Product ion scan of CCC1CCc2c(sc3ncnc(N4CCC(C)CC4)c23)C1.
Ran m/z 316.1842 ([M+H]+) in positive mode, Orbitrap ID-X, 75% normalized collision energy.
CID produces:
INTENSE: [163.0322 / 216.0590 / 230.0745 / 244.0901 / 246.1057 / 260.1213 / 316.1838]
MODERATE: [55.0541 / 98.0962 / 119.0853 / 161.0418 / 178.0432 / 190.0429 / 202.0683 / 204.0588 / 218.0747 / 219.0948 / 232.0901 / 234.1057 / 245.0980]
